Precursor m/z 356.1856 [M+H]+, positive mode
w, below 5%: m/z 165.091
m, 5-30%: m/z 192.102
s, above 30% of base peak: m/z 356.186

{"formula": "C21H25NO4", "precursor_ion": "C21H26NO4+", "class": "Alkaloids and derivatives > Protoberberine alkaloids and derivatives", "groups": "methoxy, tertiary amine, benzene ring", "name": "Rotundine", "smiles": "O(C)c1ccc2c(c1OC)CN1CCc3cc(OC)c(OC)cc3C1C2", "instrument": "Orbitrap ID-X", "collision_energy": "20% (normalized)"}
